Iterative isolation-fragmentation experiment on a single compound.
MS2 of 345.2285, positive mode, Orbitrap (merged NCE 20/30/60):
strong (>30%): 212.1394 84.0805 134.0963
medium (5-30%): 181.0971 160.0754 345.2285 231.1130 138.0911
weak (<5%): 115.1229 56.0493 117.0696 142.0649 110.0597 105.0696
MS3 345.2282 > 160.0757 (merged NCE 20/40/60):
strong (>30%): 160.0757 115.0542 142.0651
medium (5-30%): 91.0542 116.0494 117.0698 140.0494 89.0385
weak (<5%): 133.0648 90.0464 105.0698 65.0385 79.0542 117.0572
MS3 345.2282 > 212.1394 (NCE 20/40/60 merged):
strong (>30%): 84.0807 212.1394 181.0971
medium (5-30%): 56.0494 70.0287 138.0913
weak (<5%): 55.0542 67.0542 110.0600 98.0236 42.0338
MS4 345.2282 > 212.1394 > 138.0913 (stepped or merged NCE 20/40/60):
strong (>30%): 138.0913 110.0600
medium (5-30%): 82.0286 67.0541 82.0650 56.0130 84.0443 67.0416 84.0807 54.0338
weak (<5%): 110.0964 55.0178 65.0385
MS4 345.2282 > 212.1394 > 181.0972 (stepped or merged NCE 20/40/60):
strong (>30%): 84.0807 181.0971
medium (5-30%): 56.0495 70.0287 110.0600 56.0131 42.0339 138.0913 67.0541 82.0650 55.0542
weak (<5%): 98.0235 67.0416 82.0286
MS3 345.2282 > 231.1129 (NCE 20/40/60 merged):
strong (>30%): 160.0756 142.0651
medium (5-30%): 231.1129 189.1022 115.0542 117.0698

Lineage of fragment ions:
C19H29N4O2+ -(C9H19N3O)-> C10H10NO+
C19H29N4O2+ -(C9H11N)-> C10H18N3O2+ -(C2H6N2O)-> C8H12NO+
C19H29N4O2+ -(C9H11N)-> C10H18N3O2+ -(CH5N)-> C9H13N2O2+
C19H29N4O2+ -(C6H14N2)-> C13H15N2O2+
Question: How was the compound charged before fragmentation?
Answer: [M+H]+
Question: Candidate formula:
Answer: C19H28N4O2
Question: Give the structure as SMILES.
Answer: O=C(NCCC(=O)N1CCCC(NC)C1)N1CCc2ccccc2C1
